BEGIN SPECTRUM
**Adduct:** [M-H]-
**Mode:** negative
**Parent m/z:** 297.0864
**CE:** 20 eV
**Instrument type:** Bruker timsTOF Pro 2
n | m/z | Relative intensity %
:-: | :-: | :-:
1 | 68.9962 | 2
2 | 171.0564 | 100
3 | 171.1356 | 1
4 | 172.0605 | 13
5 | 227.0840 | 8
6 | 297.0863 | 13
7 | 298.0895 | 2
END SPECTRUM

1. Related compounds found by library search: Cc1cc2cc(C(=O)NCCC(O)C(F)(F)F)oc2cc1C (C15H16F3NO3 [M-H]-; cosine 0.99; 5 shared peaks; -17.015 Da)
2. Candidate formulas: C11H14F4N2O3 (-1.3 ppm), C10H19ClN2O6 (+1.7 ppm), C14H13F3N2O2 (+2.6 ppm); 44 CHNOPSFCl formulas within 10 ppm
3. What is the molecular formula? C14H13F3N2O2
4. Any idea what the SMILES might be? O=C(NCCC(O)C(F)(F)F)c1ccnc2ccccc12
5. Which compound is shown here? N-(4,4,4-trifluoro-3-hydroxybutyl)quinoline-4-carboxamide
